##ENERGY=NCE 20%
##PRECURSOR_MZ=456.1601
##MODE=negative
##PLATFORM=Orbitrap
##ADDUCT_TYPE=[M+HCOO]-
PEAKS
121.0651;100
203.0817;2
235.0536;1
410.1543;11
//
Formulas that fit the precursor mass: C22H25N3O3S (+0.6 ppm), C19H24ClF2N5O (-4.5 ppm), C16H27F2N3O5S (-5.0 ppm); 67 CHNOPSFCl formulas within 5 ppm
Which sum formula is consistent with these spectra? C22H25N3O3S
For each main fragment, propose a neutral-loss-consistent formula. 410.1543 C22H24N3O3S-
Structural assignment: Cc1cc(C)c(NC(=O)CSc2nnc(COc3c(C)cccc3C)o2)c(C)c1
